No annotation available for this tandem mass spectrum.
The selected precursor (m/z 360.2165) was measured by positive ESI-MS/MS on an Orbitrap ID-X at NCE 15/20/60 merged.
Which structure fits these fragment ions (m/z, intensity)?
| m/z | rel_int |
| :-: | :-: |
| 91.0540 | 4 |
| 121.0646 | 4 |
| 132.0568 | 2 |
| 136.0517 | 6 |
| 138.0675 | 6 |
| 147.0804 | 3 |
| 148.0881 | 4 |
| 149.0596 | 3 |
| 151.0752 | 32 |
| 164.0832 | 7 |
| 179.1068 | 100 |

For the [M+NH4]+ case the neutral comes to 360.2165 - 18.0338 = 342.1827 Da.
Neutral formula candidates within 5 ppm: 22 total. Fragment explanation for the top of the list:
C21H26O4 -1.3 ppm, 100%
C15H27N4O3P +1.7 ppm, 100%
C14H23FN6O3 +3.2 ppm, 100%
Coverage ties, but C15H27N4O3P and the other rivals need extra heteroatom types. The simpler C21H26O4 is right (-1.3 ppm; RDBE 9).
Given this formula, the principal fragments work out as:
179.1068 C11H15O2+, loss of C10H15NO2
164.0832 C10H12O2+, loss of C11H18NO2
151.0752 C9H11O2+, loss of C12H19NO2
138.0675 C8H10O2+, loss of C13H20NO2
136.0517 C8H8O2+, loss of C13H22NO2
121.0646 C8H9O+, loss of C13H21NO3; methoxybenzyl
91.0540 C7H7+, loss of C14H23NO4; benzyl/tropylium
Proposed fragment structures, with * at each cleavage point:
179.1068 *C(C)Cc1ccc(OC)c(OC)c1
164.0832 *Oc1ccc(CC=C)cc1OC
151.0752 *Cc1ccc(OC)c(OC)c1
138.0675 *c1ccc(OC)c(OC)c1
We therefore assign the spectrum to C=CCc1ccc(OC(C)Cc2ccc(OC)c(OC)c2)c(OC)c1, a compound of formula C21H26O4.
